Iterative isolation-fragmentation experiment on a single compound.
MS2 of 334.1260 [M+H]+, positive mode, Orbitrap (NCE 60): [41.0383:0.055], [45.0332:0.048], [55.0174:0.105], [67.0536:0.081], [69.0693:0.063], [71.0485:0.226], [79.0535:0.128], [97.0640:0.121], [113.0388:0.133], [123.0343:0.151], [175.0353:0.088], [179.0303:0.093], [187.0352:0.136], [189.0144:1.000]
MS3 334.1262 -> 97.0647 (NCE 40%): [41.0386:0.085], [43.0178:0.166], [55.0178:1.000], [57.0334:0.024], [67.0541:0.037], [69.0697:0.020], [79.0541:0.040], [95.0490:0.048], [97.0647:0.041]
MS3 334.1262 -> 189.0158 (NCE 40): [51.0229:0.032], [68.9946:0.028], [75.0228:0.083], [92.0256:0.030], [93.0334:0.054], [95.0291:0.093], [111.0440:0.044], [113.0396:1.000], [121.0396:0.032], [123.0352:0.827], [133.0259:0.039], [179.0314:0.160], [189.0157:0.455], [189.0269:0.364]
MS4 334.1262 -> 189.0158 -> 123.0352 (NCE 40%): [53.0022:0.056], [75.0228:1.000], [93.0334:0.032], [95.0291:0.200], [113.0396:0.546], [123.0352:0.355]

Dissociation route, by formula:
C15H19F3NO4+ -(C9H10F3NO3)-> C6H9O+
C15H19F3NO4+ -(C7H15NO2)-> C8H4F3O2+
Proposed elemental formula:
C15H18F3NO4
Compound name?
N-[2-methoxy-1-(oxolan-2-yl)ethyl]-4-(trifluoromethoxy)benzamide
Predicted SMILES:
COCC(NC(=O)c1ccc(OC(F)(F)F)cc1)C1CCCO1
